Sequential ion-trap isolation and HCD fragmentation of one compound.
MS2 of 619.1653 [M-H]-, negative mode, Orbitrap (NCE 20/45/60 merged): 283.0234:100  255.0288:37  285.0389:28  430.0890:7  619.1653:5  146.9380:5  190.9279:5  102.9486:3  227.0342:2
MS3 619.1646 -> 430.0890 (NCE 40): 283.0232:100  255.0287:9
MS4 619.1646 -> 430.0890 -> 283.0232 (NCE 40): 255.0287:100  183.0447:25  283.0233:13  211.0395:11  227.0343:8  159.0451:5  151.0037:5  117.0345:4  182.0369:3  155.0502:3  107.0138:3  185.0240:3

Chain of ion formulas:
C29H31O15- -(C8H13O5)-> C21H18O10- -(C6H11O4)-> C15H7O6-
Best-fit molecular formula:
C29H32O15
Which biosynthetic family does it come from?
Shikimates and Phenylpropanoids; Flavonoids
Output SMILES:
CC(=O)OC1C(O)C(C)OC(Oc2c(-c3ccc(O)cc3)oc3cc(OC4OC(C)C(O)C(O)C4O)cc(O)c3c2=O)C1O
Where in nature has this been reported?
Psacalium megaphyllum
